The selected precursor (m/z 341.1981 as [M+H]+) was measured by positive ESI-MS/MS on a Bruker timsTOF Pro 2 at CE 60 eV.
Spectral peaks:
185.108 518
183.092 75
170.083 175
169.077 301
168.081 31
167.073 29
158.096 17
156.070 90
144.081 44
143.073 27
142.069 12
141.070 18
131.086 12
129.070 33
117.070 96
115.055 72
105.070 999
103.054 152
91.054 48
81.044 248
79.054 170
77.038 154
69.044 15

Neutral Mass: 340.1899
Precursor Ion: C19H25N4O2+
Fragments: 185.108 C12H13N2+, 170.083 C11H10N2+, 169.077 C11H9N2+, 105.070 C8H9+, 81.044 C4H5N2+
Diagnostic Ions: 91.054 = benzyl/tropylium; 77.038 = phenyl
Formula: C19H24N4O2
Rdbe: 10
Groups: urea, benzene ring, imidazole
Smiles: O=C(NCc1nccn1CCc1ccccc1)NC1CC2CCC1O2
